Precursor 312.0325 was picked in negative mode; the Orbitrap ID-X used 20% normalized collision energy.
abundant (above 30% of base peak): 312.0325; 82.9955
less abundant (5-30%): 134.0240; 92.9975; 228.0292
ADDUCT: [M-H]-
FORMULA: C16H11NO4S
SMILES: O=C(Oc1cccc(NC(=O)c2cccs2)c1)c1ccco1
